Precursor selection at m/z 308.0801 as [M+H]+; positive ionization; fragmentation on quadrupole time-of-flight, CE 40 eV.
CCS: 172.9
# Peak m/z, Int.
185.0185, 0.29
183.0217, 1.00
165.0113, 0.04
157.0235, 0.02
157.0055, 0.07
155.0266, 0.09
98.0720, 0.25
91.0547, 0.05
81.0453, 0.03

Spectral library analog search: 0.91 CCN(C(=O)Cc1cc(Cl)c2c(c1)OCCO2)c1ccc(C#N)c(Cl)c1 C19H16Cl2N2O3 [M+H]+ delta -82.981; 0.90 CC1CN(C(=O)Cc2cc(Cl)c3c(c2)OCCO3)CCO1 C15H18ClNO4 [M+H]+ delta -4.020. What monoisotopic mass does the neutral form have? 307.0724. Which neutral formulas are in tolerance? C14H14ClN3O3 (+1.5 ppm), C13H14N3O4P (+2.1 ppm), C11H21Cl2F2NS (-3.8 ppm), C8H15ClN7O2P (+4.8 ppm), C9H11F6N3O2 (-8.9 ppm); 60 CHNOPSFCl formulas within 10 ppm. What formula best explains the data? C14H14ClN3O3. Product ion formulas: 183.0217 C9H8ClO2+; 165.0113 C9H6ClO+; 157.0055 C7H6ClO2+; 155.0266 C8H8ClO+; 98.0720 C4H8N3+; 91.0547 C7H7+. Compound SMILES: c1(CC(=O)Nc2ccn(C)n2)cc(Cl)c2c(c1)OCCO2.
